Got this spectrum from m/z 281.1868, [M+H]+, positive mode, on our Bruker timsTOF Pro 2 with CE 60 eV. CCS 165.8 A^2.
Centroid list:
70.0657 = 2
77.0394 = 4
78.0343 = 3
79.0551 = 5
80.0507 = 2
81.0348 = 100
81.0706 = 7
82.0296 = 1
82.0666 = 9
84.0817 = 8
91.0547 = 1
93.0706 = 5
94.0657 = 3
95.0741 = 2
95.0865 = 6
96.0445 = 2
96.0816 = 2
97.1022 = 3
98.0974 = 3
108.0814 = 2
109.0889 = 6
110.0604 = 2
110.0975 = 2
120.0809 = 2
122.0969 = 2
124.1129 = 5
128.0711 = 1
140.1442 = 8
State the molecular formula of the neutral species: C15H24N2O3
Structure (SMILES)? CC(C)(C)C1CCN(C(=O)NCc2ccco2)CC1O
Q: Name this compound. 4-tert-butyl-N-[(furan-2-yl)methyl]-3-hydroxypiperidine-1-carboxamide
